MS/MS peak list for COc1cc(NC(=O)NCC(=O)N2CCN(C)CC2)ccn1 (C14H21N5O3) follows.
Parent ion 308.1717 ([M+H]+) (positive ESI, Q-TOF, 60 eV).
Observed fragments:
119.025  1.00
151.051  0.79
108.032  0.26
136.027  0.25
91.030  0.19
101.108  0.11
76.019  0.06
80.037  0.04
